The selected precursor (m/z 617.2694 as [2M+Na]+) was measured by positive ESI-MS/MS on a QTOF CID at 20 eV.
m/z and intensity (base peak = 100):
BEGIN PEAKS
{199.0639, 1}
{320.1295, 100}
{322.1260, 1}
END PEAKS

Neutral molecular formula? C15H23NO3S. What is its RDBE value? 5.
